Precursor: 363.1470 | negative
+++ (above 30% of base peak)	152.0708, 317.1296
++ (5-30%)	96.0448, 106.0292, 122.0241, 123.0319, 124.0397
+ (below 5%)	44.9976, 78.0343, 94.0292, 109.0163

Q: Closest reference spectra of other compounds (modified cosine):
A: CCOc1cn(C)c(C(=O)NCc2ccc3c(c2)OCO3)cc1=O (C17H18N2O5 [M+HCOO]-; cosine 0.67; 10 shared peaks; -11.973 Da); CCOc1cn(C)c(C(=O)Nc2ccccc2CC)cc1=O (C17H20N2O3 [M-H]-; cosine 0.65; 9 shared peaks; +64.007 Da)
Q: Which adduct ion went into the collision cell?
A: [M+Cl]-
Q: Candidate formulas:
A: C12H21FN8O2 (+1.4 ppm), C9H22F2N8O3 (-2.1 ppm), C12H29FN4OS2 (+2.8 ppm), C19H24N2O3 (-3.3 ppm); 18 CHNOPSFCl formulas within 5 ppm
Q: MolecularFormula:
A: C19H24N2O3
Q: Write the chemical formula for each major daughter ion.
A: 122.0241 C6H4NO2-, 106.0292 C6H4NO-, 96.0448 C5H6NO-, 94.0292 C5H4NO-
Q: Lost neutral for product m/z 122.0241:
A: C13H20ClNO
Q: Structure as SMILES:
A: c1ccc(C(=O)NCCCNC(=O)c2ccc(C(C)(C)C)cc2)o1
Q: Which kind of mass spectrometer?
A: Orbitrap ID-X
Q: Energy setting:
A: merged NCE 15/20/60
